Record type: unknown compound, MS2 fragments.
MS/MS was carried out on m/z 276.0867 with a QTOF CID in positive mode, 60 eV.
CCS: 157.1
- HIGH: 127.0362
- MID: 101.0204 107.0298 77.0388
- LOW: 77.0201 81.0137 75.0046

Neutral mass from [M+H]+: 276.0867 - 1.0073 = 275.0794 Da.
Elemental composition C12H15F2NO2S (+1.0 ppm, RDBE 5), picked from 30 formulas within 10 ppm.
Annotated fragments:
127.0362 C7H5F2+, loss of C5H11NO2S
77.0388 C6H5+, loss of C6H11F2NO2S; phenyl
Cleaved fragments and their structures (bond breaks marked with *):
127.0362 *Cc1c(F)cccc1F
Structure: C(NCC1CCCS1(=O)=O)c1c(F)cccc1F (C12H15F2NO2S).
Stereochemical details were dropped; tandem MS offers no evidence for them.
